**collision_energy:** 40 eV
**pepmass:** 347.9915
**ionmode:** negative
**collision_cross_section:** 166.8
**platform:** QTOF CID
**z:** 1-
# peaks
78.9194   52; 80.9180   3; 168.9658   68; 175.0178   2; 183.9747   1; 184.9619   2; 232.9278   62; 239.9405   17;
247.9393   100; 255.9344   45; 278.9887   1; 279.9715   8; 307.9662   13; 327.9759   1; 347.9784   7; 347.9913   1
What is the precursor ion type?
[M-H]-
Q: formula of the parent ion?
C12H15BrNO4S-
MS2 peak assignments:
232.9278 C7H6BrO2S-, 168.9658 C7H6Br-, 78.9194 Br-
Which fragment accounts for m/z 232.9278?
C7H6BrO2S-
Which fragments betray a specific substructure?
78.9194 = bromide
MolecularFormula:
C12H16BrNO4S
Structure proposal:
Cc1cc(Br)ccc1S(=O)(=O)NC(C(=O)O)C(C)C
